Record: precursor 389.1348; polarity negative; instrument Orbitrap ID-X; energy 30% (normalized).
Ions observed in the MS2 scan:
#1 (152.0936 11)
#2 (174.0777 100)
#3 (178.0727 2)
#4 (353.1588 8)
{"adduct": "[M+Cl]-", "formula": "C15H18N10O", "smiles": "n12nnnc1CCC(NC(=O)Nc1cccc(-n3nnnc3C)c1)CC2"}
